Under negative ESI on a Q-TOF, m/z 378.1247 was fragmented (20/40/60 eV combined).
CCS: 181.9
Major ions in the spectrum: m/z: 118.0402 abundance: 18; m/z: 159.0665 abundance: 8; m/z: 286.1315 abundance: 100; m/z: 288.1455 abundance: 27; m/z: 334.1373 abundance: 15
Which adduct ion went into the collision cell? [M+HCOO]-
Possible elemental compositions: C13H13F2N9 (+0.9 ppm), C15H19N5O2S (+1.7 ppm), C9H19ClF3N7O (-8.0 ppm), C12H15N9O3 (-9.9 ppm); 56 CHNOPSFCl formulas within 10 ppm
So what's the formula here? C15H19N5O2S
Inferred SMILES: CC(C)(C)NC(=O)C1CSCN1C(=O)c1cn2cccnc2n1
